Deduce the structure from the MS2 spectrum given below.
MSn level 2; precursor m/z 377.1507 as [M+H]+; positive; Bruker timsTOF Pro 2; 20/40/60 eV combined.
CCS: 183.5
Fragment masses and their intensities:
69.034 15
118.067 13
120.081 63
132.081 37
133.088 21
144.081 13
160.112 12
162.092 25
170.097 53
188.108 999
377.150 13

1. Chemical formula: C22H20N2O4
2. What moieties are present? amide, lactam, benzene ring
3. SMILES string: CC(NC(=O)c1cc(=O)c2ccccc2o1)c1ccc(N2CCCC2=O)cc1
